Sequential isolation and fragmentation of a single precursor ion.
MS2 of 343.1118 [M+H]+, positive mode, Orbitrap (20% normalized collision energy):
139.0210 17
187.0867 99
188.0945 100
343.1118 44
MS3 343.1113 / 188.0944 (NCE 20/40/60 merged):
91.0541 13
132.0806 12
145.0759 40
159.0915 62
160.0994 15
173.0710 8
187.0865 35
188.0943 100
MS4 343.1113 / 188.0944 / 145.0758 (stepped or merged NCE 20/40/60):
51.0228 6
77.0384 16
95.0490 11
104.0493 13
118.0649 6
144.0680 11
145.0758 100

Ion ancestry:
C18H19N2O3S+, minus C7H7O2S gives C11H12N2O+, minus C2H3O gives C9H9N2+
Which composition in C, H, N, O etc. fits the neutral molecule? C18H18N2O3S. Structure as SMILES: Cc1ccc(S(=O)(=O)Cc2nc3cc(C)c(C)cc3[nH]c2=O)cc1.
